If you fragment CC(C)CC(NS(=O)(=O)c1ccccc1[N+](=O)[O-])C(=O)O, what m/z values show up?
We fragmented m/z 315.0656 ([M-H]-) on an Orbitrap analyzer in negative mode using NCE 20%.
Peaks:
> 30 %: [138.0186; 185.9852 [C6H4NO4S-]; 200.9960 [C6H5N2O4S-]; 240.0682 [C11H14NO3S-]]
5–30 %: [45.9929 [NO2-]; 108.0208; 122.0238 [C6H4NO2-]; 128.0707 [C6H10NO2-]; 132.0478 [C5H10NOS-]; 155.9876 [C6H4O3S-]; 156.9953 [C6H5O3S-]; 268.0631 [C12H14NO4S-]; 315.0637 [C12H15N2O6S-]]
≤ 5 %: [48.9747 [HOS-]; 64.9695 [HO2S-]; 92.0260 [C6H4O-]; 93.0338 [C6H5O-]; 137.0346; 141.0005 [C6H5O2S-]; 221.0375 [C10H9N2O2S-]]
